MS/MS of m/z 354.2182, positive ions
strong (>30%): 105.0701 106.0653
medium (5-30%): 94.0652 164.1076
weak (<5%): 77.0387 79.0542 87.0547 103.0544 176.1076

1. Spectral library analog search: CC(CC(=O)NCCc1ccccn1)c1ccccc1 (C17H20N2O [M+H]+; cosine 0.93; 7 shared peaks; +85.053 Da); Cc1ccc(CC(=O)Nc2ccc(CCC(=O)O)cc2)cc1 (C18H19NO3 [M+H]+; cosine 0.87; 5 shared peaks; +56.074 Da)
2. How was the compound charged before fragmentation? [M+H]+
3. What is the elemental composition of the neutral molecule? C21H27N3O2
4. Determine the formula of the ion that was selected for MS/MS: C21H28N3O2+
5. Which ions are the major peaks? 164.1076 C10H14NO+; 106.0653 C7H8N+; 105.0701 C8H9+; 94.0652 C6H8N+
6. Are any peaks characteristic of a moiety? 77.0387 = phenyl
7. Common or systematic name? 2-methyl-N-[4-({[methyl(1-phenylethyl)carbamoyl]amino}methyl)phenyl]propanamide
8. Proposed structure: CC(C)C(=O)Nc1ccc(CNC(=O)N(C)C(C)c2ccccc2)cc1
9. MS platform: Bruker timsTOF Pro 2
10. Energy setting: 40 eV
11. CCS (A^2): 194.9
